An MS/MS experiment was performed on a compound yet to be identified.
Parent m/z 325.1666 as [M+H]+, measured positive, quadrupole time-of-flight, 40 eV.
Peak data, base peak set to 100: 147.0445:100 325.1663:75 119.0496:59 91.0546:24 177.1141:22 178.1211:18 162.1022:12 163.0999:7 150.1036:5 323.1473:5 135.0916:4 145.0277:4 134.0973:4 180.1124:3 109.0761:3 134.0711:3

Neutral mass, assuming [M+H]+: 325.1666 - 1.0073 = 324.1593 Da.
Mass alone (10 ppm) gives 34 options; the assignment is C18H20N4O2, error +2.2 ppm, RDBE 11.
Proposed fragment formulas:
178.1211 C11H16NO+, loss of C7H5N3O
177.1141 C9H13N4+, loss of C9H8O2
163.0999 C8H11N4+, loss of C10H10O2
162.1022 C9H12N3+, loss of C9H9NO2
150.1036 C8H12N3+, loss of C10H9NO2
147.0445 C9H7O2+, loss of C9H14N4
135.0916 C8H11N2+, loss of C10H10N2O2
119.0496 C8H7O+, loss of C10H14N4O
91.0546 C7H7+, loss of C11H14N4O2; benzyl/tropylium
Fragments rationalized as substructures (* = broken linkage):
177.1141 *N1CCc2nnc(N(C)C)cc2C1
162.1022 *CCc1nnc(N(C)C)cc1C*
147.0445 *C(=O)c1ccc2c(c1)COC2
119.0496 *c1ccc2c(c1)COC2
It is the C18H20N4O2 compound drawn as CN(C)c1cc2c(nn1)CCN(C(=O)c1ccc3c(c1)COC3)C2.
Be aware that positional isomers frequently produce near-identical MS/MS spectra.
